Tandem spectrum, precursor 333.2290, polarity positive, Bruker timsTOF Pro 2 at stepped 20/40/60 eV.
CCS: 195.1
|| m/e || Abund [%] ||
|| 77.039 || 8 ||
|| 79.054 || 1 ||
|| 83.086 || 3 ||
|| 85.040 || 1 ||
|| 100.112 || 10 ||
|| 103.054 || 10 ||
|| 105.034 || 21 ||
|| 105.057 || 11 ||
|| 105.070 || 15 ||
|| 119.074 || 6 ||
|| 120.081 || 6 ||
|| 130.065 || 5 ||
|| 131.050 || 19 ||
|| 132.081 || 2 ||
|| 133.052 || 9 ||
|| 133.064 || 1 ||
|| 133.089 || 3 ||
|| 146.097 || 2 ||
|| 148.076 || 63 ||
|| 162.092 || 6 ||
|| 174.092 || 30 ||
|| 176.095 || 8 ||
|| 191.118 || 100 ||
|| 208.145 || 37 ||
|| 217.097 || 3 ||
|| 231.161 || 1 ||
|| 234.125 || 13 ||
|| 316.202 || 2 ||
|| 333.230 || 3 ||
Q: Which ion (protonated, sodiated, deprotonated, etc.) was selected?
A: [M+H]+
Q: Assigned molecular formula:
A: C18H28N4O2
Q: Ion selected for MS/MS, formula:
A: C18H29N4O2+
Q: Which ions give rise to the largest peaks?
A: 208.145 C11H18N3O+; 191.118 C11H15N2O+; 148.076 C9H10NO+
Q: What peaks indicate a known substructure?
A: 105.034 = benzoyl
Q: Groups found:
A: amide, primary amine, urea, benzene ring
Q: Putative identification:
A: 4-(1-aminoethyl)-N-{2-[(cyclohexylcarbamoyl)amino]ethyl}benzamide
Q: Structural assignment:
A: CC(N)c1ccc(C(=O)NCCNC(=O)NC2CCCCC2)cc1
